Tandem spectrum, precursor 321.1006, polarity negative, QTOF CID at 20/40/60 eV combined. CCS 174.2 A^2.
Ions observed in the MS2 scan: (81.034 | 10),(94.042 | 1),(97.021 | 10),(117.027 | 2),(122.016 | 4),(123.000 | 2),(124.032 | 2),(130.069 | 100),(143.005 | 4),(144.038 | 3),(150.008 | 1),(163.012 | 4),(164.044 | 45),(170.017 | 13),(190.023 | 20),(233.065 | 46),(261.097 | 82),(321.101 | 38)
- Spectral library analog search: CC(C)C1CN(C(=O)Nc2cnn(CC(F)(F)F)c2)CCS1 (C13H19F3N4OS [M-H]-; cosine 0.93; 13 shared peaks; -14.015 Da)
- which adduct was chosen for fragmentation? [M-H]-
- From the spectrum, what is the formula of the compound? C12H17F3N4OS
- Which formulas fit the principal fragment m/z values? 261.097 C10H12F3N4O-, 233.065 C8H8F3N4O-, 190.023 C6H3F3N3O-, 170.017 C6H2F2N3O-, 164.044 C5H5F3N3-, 130.069 C6H12NS-, 122.016 C5HFN3-, 81.034 C5H5O-
- Functional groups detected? urea, thioether, pyrazole, trifluoromethyl
- Annotation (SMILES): c1c(NC(=O)N2CCSC(C)(C)C2)cnn1CC(F)(F)F
